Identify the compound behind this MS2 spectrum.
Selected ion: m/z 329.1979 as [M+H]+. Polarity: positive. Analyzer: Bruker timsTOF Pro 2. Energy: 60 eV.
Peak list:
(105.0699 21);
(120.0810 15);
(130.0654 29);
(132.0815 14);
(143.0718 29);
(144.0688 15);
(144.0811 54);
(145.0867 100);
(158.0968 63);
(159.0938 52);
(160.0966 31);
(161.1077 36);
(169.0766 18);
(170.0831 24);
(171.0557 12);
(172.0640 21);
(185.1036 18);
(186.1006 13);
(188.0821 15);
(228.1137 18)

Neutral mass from [M+H]+: 329.1979 - 1.0073 = 328.1906 Da.
Candidate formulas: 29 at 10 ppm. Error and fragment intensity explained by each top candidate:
C9H26FN8O2P +1.8 ppm, 54%
C18H24N4O2 +2.1 ppm, 68%
C16H29N2O3P -2.9 ppm, 53%
C11H21FN10O +6.8 ppm, 64%
Result: C18H24N4O2 explains the most MS/MS signal at +2.1 ppm, RDBE 9.
Top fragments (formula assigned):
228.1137 C13H14N3O+, loss of C5H11NO
188.0821 C10H10N3O+, loss of C8H15NO
170.0831 C11H10N2+, loss of C7H15N2O2
169.0766 C11H9N2+, loss of C7H16N2O2
105.0699 C8H9+, loss of C10H16N4O2
We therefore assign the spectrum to Cc1cc(C)cc(-n2nc(NC(=O)NCC3CCCO3)cc2C)c1, a compound of formula C18H24N4O2.
